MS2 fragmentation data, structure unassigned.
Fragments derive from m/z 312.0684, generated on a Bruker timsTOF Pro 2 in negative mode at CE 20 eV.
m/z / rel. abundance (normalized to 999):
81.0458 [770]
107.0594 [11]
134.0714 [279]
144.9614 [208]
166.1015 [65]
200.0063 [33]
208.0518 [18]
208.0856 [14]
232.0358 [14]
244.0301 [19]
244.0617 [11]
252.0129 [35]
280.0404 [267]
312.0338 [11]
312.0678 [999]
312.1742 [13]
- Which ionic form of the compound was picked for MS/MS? [M-H]-
- What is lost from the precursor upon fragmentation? CH4O (methanol) to 280.0404
- What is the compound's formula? C14H17Cl2N3O
- What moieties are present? methoxy, secondary amine, benzene ring, pyrazole, aryl chloride
- Give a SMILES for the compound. COCCC(NCc1cc[nH]n1)c1ccc(Cl)c(Cl)c1
